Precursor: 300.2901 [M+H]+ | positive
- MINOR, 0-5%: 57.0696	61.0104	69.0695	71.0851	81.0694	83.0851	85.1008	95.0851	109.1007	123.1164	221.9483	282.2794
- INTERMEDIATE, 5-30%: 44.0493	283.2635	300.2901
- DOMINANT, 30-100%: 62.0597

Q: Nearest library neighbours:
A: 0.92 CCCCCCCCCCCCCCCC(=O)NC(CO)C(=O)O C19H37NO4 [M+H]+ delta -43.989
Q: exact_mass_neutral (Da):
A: 299.2824
Q: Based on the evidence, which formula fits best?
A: C18H37NO2
Q: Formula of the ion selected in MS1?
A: C18H38NO2+
Q: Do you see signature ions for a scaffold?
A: 57.0696 = butyl cation
Q: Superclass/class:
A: Carboximidic acids
Q: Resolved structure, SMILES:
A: C(CCC)CCCCCCCCCCCC(=O)NCCO
Q: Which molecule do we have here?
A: Palmitoylethanolamide
Q: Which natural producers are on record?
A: Caenorhabditis elegans
Q: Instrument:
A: Orbitrap ID-X
Q: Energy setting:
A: 20% (normalized)
